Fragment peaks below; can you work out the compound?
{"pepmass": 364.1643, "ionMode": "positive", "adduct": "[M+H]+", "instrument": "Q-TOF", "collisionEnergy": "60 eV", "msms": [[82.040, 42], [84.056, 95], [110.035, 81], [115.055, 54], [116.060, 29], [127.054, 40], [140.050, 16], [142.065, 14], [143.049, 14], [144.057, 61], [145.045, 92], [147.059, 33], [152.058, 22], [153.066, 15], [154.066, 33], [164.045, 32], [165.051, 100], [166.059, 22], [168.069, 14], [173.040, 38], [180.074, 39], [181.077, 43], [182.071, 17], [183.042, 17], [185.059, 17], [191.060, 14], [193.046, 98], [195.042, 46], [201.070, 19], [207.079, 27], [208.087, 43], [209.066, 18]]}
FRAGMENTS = 115.055 C9H7+, 110.035 C4H4N3O+, 84.056 C3H6N3+
FORMULA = C19H20F3N3O
GROUPS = amide; benzene ring; pyrazole; trifluoromethyl
SMILES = O=C(Nc1ccnn1C1CCCC1)C1CC1c1ccccc1C(F)(F)F
